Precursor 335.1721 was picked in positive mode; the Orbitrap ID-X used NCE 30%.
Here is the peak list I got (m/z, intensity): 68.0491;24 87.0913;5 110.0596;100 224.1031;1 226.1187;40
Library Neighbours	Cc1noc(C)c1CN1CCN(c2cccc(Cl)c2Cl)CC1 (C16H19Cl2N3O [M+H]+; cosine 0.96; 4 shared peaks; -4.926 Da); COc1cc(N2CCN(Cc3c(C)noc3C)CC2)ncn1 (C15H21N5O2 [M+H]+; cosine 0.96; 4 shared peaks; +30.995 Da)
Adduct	[M+H]+
Neutral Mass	334.1641
Candidate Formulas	C11H25F3N4O2S (-0.6 ppm), C16H22N4O4 (+2.1 ppm), C19H21F3N2 (-2.6 ppm), C15H27ClN2O4 (-3.3 ppm), C11H23ClN8O2 (+4.7 ppm); 17 CHNOPSFCl formulas within 5 ppm
Formula	C16H22N4O4
Precursor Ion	C16H23N4O4+
Groups	amide; imide; tertiary amine; piperazine
Smiles	Cc1noc(C)c1CN1CCN(C(=O)CN2C(=O)CCC2=O)CC1
